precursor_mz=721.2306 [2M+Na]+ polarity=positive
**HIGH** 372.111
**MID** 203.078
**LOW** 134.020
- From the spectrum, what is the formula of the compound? C15H19N5O3S
- Proposed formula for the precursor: C30H38N10NaO6S2+
- Which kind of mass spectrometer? Bruker timsTOF Pro 2
- Energy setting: stepped 20/40/60 eV
- CCS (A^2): 267.1
